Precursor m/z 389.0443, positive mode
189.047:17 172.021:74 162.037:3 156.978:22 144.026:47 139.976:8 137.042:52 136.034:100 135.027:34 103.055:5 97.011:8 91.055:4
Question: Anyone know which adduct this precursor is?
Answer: [M+H]+
Question: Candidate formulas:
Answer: C8H16Cl2F2N4O7 (+1.6 ppm), C15H14F2N2O4S2 (+1.9 ppm), C20H14ClFO3S (+8.8 ppm); 236 CHNOPSFCl formulas within 10 ppm
Question: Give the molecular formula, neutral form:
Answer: C15H14F2N2O4S2
Question: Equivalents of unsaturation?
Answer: 9
Question: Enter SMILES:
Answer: CC1CC(NC(=O)c2ccc(OC(F)F)cn2)c2ccsc2S1(=O)=O
Question: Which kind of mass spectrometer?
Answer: Bruker timsTOF Pro 2
Question: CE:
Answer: 40 eV
Question: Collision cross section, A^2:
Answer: 184.4
